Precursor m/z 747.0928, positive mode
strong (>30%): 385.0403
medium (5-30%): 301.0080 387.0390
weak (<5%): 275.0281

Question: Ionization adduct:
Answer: [2M+Na]+
Question: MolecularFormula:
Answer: C15H14N4O3S2
Question: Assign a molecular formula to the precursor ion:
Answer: C30H28N8NaO6S4+
Question: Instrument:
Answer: Bruker timsTOF Pro 2
Question: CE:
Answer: 20/40/60 eV combined
Question: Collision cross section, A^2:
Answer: 262.5
